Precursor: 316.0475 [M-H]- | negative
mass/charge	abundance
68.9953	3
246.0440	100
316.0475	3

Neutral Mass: 317.0543
Candidate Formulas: C10H14F3NO5S (+0.9 ppm), C13H11ClF3N3O (+1.6 ppm), C11H8ClN9O (+2.3 ppm), C13H8FN5O4 (-4.0 ppm), C12H16Cl2F3NO (-4.2 ppm); 32 CHNOPSFCl formulas within 5 ppm
Formula: C13H11ClF3N3O
Precursor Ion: C13H10ClF3N3O-
Fragments: 246.0440 C12H9ClN3O-
Rdbe: 8
Smiles: OC(CNc1ncc(Cl)cn1)(c1ccccc1)C(F)(F)F
Name: 3-[(5-Chloropyrimidin-2-yl)amino]-1,1,1-trifluoro-2-phenylpropan-2-ol
Instrument: Orbitrap ID-X
Collision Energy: 15% (normalized)
